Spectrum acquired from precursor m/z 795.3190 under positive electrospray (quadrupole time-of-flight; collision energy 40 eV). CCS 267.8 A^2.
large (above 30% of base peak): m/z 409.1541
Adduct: [2M+Na]+
Formula: C21H23FN2O4
